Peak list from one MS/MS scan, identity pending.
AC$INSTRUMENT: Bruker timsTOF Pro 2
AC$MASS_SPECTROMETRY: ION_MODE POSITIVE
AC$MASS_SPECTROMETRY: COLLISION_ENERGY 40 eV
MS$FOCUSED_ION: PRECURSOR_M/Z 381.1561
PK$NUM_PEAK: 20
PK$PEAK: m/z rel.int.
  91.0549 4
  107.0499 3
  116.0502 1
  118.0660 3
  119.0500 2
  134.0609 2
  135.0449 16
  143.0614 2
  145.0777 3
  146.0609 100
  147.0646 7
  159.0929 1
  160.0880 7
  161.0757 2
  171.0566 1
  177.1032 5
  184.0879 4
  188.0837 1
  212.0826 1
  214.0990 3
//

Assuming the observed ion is [M+H]+, M is 381.1561 - 1.0073 = 380.1488 Da.
10 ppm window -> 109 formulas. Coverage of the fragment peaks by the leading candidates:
C13H20N10O2S -0.8 ppm, 100%
C20H20N4O4 +1.0 ppm, 99%
C17H21FN4O5 -2.0 ppm, 100%
Result: C20H20N4O4 (+1.0 ppm, RDBE 13). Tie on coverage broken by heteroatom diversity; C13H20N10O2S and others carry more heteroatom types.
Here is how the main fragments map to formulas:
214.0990 C12H12N3O+, loss of C8H9NO3
184.0879 C11H10N3+, loss of C9H11NO4
177.1032 C10H13N2O+, loss of C10H8N2O3
160.0880 C9H10N3+, loss of C11H11NO4
146.0609 C9H8NO+, loss of C11H13N3O3
135.0449 C8H7O2+, loss of C12H14N4O2
91.0549 C7H7+, loss of C13H14N4O4
Parts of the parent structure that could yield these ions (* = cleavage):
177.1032 *CNc1ccc(C)cc1C(=O)NC
146.0609 *c1ccc(C)cc1C(=O)NC
135.0449 *C1COc2ccccc2O1
91.0549 *c1ccc(C)cc1*
All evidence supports C20H20N4O4 with the connectivity CNC(=O)c1cc(C)ccc1NCc1noc(C2COc3ccccc3O2)n1.
